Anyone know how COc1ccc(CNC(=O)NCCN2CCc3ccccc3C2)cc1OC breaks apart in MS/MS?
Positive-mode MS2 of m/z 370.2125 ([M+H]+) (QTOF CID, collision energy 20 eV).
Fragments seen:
major, above 30% of base peak: 151.076 [C9H11O2+] 177.139 [C11H17N2+] 203.119 [C12H15N2O+] 370.214 [C21H28N3O3+]. moderate, 5-30%: 160.113 [C11H14N+] 237.124 [C12H17N2O3+].
Ion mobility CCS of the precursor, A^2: 191.8
